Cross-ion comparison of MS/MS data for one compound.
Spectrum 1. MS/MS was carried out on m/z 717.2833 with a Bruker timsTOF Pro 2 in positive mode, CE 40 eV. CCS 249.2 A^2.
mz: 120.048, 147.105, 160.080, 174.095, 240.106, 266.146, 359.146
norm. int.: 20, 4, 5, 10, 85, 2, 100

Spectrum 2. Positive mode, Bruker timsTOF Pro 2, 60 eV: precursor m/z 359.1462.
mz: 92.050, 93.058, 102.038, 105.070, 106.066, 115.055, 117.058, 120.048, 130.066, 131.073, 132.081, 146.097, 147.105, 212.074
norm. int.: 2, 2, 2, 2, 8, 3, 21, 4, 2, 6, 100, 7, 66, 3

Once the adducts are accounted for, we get 358.1380 from 717.2833 as [2M+H]+, 358.1389 from 359.1462 as [M+H]+.
- Which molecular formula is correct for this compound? C16H26N2O3S2
- Fragment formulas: from the [M+H]+ precursor, 212.074 C10H14NO2S+, 147.105 C10H13N+, 146.097 C10H12N+, 120.048 C4H10NOS+, 106.066 C7H8N+
- Output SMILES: CCS(=O)(=O)c1ccc(NCC(C)(C)N2CCS(=O)CC2)cc1
